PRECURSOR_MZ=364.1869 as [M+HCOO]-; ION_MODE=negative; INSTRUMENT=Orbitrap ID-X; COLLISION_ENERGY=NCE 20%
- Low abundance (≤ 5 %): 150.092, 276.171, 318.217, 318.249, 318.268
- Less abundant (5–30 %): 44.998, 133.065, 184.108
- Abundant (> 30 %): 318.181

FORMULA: C17H25N3O3
FRAGMENTS: 318.181 C17H24N3O3-; 184.108 C8H14N3O2-; 150.092 C9H12NO-; 133.065 C9H9O-
NEUTRAL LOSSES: CH2O2 (formic acid from the adduct) to 318.181
SMILES: CC(=O)N1CCC(NC(=O)NC(C)Cc2ccc(O)cc2)CC1
